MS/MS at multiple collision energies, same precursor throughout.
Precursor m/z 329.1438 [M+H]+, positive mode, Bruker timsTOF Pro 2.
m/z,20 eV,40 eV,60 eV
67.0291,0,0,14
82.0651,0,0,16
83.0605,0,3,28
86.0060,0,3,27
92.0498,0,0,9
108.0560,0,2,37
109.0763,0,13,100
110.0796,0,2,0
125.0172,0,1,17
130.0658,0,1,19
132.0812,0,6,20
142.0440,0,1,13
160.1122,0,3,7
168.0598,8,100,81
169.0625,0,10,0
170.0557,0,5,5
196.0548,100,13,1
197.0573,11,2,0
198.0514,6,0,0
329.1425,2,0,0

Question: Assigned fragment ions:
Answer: 196.0548 C8H10N3OS+, 168.0598 C7H10N3S+, 142.0440 C5H8N3S+, 132.0812 C9H10N+, 130.0658 C9H8N+, 125.0172 C5H5N2S+, 108.0560 C5H6N3+, 86.0060 C3H4NS+
Question: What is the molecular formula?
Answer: C17H20N4OS
Question: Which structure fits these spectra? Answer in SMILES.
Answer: C(=O)(C(C)Sc1nc(C)cc(N)n1)N1CCc2ccccc2C1
